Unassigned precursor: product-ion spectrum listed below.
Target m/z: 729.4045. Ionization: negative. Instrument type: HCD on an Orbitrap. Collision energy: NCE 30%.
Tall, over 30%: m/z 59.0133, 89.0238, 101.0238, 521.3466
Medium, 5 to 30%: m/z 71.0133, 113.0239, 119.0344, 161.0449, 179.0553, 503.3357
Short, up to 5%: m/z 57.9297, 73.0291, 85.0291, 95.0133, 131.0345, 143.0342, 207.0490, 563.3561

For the [M+HCOO]- case the neutral comes to 729.4045 - 44.9982 = 684.4063 Da.
For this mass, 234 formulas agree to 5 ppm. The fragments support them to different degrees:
C38H54F2N4O5 +0.1 ppm, 99%
C40H60O7S +0.5 ppm, 99%
C33H60N6O5S2 -0.5 ppm, 99%
C28H52F4N10O5 +0.7 ppm, 99%
C36H60O12 -3.2 ppm, 99%
Fragment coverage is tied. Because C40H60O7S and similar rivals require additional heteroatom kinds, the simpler C36H60O12 is chosen (-3.2 ppm; RDBE 7).
Identify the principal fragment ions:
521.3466 C30H49O7-, loss of C7H12O7
113.0239 C5H5O3-, loss of C32H56O11; hexuronic-acid or hexose ring fragment
101.0238 C4H5O3-, loss of C33H56O11
89.0238 C3H5O3-, loss of C34H56O11
59.0133 C2H3O2-, loss of C35H58O12; acetate or sugar cross-ring ion
Substructure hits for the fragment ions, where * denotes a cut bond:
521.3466 *OC(=O)C1(C)C(O)CC(O)C23CC24CCC2(C)C(C(C)CC(O)C(O)C(C)(C)O)CCC2(C)C4CCC13
The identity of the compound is CC(C)(O)C(O)C(O)CC(C)C1CCC2(C)C3CCC4C(C)(C(=O)OC5OC(CO)C(O)C(O)C5O)C(O)CC(O)C45CC35CCC12C, formula C36H60O12.
